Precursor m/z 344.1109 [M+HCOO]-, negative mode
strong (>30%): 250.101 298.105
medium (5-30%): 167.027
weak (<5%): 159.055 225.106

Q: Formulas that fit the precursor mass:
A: C13H21N3OS2 (+0.3 ppm), C15H16F3NO2 (-2.1 ppm), C11H23FNO3PS (+2.2 ppm), C11H18N5O3P (-6.8 ppm); 33 CHNOPSFCl formulas within 10 ppm
Q: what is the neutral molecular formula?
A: C13H21N3OS2
Q: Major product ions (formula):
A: 298.105 C13H20N3OS2-, 250.101 C12H16N3OS-, 167.027 C7H7N2OS-
Q: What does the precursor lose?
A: CH2O2 (formic acid from the adduct) to 298.105
Q: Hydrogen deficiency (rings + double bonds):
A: 5
Q: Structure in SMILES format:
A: CCC(NC(=O)NCC1(SC)CCC1)c1nccs1
Q: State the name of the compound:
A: 3-{[1-(methylsulfanyl)cyclobutyl]methyl}-1-[1-(1,3-thiazol-2-yl)propyl]urea
Q: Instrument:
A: Bruker timsTOF Pro 2
Q: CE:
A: 20 eV
Q: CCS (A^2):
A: 180.8
